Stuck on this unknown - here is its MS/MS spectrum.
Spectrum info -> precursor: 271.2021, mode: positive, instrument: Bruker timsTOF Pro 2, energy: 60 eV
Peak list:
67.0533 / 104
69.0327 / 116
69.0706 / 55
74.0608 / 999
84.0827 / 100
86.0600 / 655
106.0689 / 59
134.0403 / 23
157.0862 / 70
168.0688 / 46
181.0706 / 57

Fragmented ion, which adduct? [M+H]+
Determine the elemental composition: C14H26N2O3
Output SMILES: C1CCC(OC(CC)C(=O)N(C)CCC(=O)NC)C1
